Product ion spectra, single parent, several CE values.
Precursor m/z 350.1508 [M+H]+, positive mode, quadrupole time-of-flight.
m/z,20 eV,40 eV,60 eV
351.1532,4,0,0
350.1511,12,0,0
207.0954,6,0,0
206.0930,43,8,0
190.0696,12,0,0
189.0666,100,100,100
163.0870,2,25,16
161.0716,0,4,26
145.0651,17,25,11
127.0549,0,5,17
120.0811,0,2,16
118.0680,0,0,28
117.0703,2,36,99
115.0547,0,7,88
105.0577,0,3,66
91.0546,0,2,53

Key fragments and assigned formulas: 206.0930 C10H12N3O2+, 189.0666 C10H9N2O2+, 163.0870 C9H11N2O+, 161.0716 C9H9N2O+, 145.0651 C10H9O+, 127.0549 C10H7+, 120.0811 C8H10N+, 117.0703 C9H9+. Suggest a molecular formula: C20H19N3O3. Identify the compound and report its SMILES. O=C(NCCc1cc2ccccc2o1)c1ccc(N2CCNC2=O)cc1.
